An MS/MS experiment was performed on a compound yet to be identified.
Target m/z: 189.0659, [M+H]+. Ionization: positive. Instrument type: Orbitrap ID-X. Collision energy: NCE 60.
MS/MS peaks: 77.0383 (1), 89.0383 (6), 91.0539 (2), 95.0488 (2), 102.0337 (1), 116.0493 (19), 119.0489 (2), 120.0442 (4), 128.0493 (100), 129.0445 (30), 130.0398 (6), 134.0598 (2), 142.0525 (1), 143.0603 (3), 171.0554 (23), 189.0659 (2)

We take [M+H]+, so the intact neutral weighs 189.0659 - 1.0073 = 188.0586 Da.
Of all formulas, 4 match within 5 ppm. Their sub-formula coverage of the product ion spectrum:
C10H8N2O2 +0.2 ppm, 97%
C7H12ClF3 +3.5 ppm, 0%
C5H11F3N2S -4.7 ppm, 0%
C5H9ClN6 +4.8 ppm, 0%
Assigning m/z 128.0493 as C9H6N+ works for C10H8N2O2; the same peak has no subformula in C7H12ClF3.
Result: C10H8N2O2 explains the most MS/MS signal at +0.2 ppm, RDBE 8.
Explained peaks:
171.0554 C10H7N2O+, loss of water (H2O)
143.0603 C9H7N2+, loss of formic acid (or H2O + CO) (CH2O2)
128.0493 C9H6N+, loss of CH3NO2
Fragment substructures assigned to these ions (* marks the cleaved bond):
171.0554 *C(=O)c1cnc2ccccc2c1N
143.0603 *c1cnc2ccccc2c1N
128.0493 *c1cnc2ccccc2c1*
What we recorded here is 4-aminoquinoline-3-carboxylic Acid, with formula C10H8N2O2 and SMILES Nc1c(C(=O)O)cnc2ccccc12.
